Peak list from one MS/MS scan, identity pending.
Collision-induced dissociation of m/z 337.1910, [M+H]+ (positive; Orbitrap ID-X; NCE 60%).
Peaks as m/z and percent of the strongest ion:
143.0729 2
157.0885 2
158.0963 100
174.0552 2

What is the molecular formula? C21H24N2O2. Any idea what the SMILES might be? CCOc1ccc(CC(=O)NCc2ccc3c(c2)cc(C)n3C)cc1.
